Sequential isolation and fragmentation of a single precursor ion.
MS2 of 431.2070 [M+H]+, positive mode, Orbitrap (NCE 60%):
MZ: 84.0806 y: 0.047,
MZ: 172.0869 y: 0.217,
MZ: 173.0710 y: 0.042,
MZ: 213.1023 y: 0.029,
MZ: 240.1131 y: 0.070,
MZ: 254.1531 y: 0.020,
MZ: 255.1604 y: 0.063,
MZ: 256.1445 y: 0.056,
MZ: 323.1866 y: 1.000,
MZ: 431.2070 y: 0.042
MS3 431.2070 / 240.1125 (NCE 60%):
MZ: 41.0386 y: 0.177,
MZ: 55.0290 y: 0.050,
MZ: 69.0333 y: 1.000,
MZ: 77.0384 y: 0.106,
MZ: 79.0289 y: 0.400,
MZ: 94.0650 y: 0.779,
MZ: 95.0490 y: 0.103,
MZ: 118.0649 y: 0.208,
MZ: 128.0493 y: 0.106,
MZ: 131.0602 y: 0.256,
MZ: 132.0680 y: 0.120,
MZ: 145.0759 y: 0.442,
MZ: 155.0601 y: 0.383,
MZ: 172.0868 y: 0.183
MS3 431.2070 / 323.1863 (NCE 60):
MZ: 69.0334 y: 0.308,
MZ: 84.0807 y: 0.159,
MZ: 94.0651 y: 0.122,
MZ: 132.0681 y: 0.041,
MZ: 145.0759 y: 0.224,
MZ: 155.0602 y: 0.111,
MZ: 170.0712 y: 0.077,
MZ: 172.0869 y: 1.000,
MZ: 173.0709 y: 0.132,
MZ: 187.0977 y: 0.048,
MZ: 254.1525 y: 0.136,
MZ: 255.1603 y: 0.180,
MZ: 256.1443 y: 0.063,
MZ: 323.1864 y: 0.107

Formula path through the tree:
C25H27N4O3+, minus C11H13NO2 gives C14H14N3O+
C25H27N4O3+, minus C6H4O2 gives C19H23N4O+
1. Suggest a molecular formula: C25H26N4O3
2. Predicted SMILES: CC1Oc2ccccc2OC1C(=O)Nc1ccc(-c2ccc(N3CCCCC3)nn2)cc1
